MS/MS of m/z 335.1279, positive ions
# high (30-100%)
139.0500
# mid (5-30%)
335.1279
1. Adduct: [M+H]+
2. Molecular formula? C16H19ClN4O2
3. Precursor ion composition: C16H20ClN4O2+
4. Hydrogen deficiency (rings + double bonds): 9
5. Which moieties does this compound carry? amide; methoxy; aniline nitrogen; benzene ring; piperazine; pyrazole; aryl chloride
6. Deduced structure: COc1nn(C)cc1C(=O)N1CCN(c2ccccc2Cl)CC1
7. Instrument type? Orbitrap ID-X
8. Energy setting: 20% (normalized)
